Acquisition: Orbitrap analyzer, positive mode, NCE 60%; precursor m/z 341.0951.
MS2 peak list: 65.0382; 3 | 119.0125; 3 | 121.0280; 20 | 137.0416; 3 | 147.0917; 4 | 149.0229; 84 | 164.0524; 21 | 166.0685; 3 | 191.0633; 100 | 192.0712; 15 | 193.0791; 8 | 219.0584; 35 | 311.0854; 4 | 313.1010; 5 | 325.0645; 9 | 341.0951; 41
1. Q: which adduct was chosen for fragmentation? [M+H]+
2. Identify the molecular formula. C18H16N2O3S
3. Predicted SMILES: c12c(C)c(C)c(C)nc1sc(C(=O)c1ccc3c(c1)OCO3)c2N
